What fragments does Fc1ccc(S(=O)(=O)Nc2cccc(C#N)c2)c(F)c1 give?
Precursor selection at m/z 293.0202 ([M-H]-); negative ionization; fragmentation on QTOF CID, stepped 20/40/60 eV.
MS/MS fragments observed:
293.0204 [100%] "C13H7F2N2O2S-"
209.0520 [53%]
189.0460 [26%]
117.0462 [21%] "C7H5N2-"
273.0146 [20%] "C13H6FN2O2S-"
116.0381 [10%] "C7H4N2-"
115.0302 [9%] "C7H3N2-"
108.0251 [2%]
